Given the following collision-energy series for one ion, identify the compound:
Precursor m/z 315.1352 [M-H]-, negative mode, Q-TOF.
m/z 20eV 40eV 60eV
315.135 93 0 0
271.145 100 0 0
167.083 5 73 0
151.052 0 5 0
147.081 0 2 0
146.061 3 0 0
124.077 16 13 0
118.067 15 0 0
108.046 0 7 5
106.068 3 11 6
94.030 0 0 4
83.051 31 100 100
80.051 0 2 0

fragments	271.145 C16H19N2O2-, 167.083 C8H11N2O2-, 124.077 C7H10NO-, 118.067 C8H8N-, 106.068 C7H8N-
formula	C17H20N2O4
smiles	Cc1cc(CNC(=O)C(C)c2c(C)noc2C)ccc1C(=O)O
